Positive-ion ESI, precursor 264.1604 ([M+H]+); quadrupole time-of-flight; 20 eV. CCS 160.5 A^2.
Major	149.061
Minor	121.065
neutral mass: 263.1521
formula: C15H21NO3
groups: amide; methoxy; benzene ring
smiles: Cc1cc(OC)ccc1C(=O)NC1CCC1COC
name: 4-methoxy-N-[(1R,2S)-2-(methoxymethyl)cyclobutyl]-2-methylbenzamide
